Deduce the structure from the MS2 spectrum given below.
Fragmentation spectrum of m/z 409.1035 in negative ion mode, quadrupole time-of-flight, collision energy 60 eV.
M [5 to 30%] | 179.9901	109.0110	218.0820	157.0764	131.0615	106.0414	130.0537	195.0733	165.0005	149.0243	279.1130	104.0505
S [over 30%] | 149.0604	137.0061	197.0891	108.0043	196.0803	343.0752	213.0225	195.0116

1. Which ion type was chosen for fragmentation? [M-H]-
2. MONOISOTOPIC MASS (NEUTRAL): 410.1112
3. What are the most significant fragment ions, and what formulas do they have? 197.0891 C10H11F2N2-, 149.0604 C9H9O2-, 108.0043 C6H4S-
4. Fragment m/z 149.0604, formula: C9H9O2-
5. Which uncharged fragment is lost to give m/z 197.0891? C9H8O4S
6. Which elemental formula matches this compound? C19H20F2N2O4S
7. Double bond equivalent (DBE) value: 10
8. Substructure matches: ester; methoxy; tertiary amine; aniline nitrogen; sulfonamide; benzene ring
9. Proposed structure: COC(=O)c1cccc(S(=O)(=O)Nc2ccc3c(c2)CN(CC(F)F)C3)c1C
10. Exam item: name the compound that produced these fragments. methyl 3-{[2-(2,2-difluoroethyl)-2,3-dihydro-1H-isoindol-5-yl]sulfamoyl}-2-methylbenzoate
